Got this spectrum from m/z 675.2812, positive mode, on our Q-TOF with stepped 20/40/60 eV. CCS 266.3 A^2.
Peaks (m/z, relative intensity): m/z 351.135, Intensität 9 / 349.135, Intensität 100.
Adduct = [2M+Na]+
Neutral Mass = 326.1453
Formula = C19H22N2OS
Precursor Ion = C38H44N4NaO2S2+
